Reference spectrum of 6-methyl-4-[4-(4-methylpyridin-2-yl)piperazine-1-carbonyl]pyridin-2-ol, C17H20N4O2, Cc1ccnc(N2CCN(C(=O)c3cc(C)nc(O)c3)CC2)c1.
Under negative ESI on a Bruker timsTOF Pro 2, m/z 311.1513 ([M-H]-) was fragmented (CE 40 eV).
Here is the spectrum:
107.037:12 108.046:94[C6H6NO-] 122.060:5[C7H8NO-] 133.076:26[C8H9N2-] 134.061:20 150.056:4[C8H8NO2-] 177.067:100[C9H9N2O2-] 199.088:32 226.075:5 242.092:4 311.152:95[C17H19N4O2-]
Collision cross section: 188.7
